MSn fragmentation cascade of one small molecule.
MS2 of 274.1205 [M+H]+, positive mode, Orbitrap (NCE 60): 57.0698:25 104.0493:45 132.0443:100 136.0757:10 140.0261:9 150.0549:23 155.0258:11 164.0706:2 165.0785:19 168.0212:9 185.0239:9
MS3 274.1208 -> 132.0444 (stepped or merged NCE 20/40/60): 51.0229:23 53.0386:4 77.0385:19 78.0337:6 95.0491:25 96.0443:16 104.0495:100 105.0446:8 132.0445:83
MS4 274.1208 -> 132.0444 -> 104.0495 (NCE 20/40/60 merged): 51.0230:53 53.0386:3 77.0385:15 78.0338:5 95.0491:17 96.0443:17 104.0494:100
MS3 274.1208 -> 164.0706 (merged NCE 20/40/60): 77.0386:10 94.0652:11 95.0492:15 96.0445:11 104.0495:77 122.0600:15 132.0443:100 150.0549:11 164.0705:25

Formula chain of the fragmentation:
C13H21ClNO3+ -(C5H15ClO2)-> C8H6NO+ -(CO)-> C7H6N+
C13H21ClNO3+ -(C4H11ClO)-> C9H10NO2+
1. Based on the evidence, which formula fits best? C13H20ClNO3
2. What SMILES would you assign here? COc1c(O)ccc(C(O)CNC(C)(C)C)c1Cl
